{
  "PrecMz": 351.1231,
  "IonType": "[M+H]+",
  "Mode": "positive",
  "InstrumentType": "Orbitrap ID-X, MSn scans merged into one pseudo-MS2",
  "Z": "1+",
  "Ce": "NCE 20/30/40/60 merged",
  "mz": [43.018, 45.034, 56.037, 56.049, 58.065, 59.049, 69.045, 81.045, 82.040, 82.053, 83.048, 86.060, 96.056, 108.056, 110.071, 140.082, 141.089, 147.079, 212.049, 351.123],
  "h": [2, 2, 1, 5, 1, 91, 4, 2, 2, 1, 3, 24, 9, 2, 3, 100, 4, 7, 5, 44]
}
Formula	C14H18N6O3S
Fragments	212.049 C8H10N3O2S+, 147.079 C8H9N3+, 140.082 C6H10N3O+, 96.056 C4H6N3+, 59.049 C3H7O+
Groups	methoxy, sulfonamide, pyridine, pyrazole
Smiles	COCCn1cc(NS(=O)(=O)c2cnc3c(c2)c(C)nn3C)cn1
